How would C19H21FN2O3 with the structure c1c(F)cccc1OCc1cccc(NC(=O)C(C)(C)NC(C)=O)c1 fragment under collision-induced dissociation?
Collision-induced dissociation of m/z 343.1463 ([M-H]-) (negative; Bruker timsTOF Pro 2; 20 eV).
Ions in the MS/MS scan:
BIG PEAKS (>30%):
216.083; 301.137; 343.147
MID-SIZE PEAKS (5-30%):
232.123
SMALL PEAKS (<5%):
111.025; 196.077
